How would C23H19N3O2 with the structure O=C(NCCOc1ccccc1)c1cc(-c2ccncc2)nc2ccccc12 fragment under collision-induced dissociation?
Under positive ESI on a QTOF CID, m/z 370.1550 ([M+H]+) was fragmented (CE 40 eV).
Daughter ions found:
high (30-100%): [220.100 233.108]
mid (5-30%): [206.084 248.118 276.113 370.155]
low (0-5%): [205.077]
CCS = 194.3
